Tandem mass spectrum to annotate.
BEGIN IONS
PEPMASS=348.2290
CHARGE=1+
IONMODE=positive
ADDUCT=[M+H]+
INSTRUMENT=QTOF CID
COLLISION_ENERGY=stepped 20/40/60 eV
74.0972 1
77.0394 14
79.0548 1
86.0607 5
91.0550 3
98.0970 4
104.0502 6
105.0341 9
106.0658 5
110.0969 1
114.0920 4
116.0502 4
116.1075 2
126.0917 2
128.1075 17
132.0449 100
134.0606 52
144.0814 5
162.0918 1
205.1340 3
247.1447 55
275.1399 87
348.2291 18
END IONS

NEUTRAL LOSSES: C4H11N (diethylamine) to 275.1399
FORMULA: C19H29N3O3
SMILES: CCN(CC)C(=O)c1ccccc1NCC(=O)N1CC(C)OC(C)C1
